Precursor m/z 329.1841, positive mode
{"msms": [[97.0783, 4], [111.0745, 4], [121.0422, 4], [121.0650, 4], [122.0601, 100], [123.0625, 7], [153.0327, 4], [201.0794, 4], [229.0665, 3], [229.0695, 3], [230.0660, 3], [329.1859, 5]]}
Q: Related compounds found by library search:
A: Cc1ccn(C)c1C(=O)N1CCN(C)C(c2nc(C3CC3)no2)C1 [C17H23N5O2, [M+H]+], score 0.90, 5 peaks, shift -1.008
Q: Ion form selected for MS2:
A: [M+Na]+
Q: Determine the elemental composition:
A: C17H26N2O3
Q: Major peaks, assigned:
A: 201.0794 C12H11NO2+, 122.0601 C7H8NO+, 121.0650 C8H9O+, 121.0422 C6H5N2O+, 97.0783 C5H9N2+
Q: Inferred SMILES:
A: C(C)(Cc1cccc(OC)c1)NC(=O)N1CCC(C)C1CO
Q: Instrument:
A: Bruker timsTOF Pro 2
Q: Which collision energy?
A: 40 eV
Q: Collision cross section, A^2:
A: 174.8
